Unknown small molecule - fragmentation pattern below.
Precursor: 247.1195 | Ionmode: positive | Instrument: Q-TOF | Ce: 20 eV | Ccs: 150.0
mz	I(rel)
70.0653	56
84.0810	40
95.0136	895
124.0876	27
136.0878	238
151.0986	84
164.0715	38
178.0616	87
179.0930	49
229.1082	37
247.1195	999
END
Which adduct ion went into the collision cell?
[M+H]+
Which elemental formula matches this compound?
C12H14N4O2
Give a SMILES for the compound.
O=C(c1ccoc1)N1CCCCC1c1nc[nH]n1
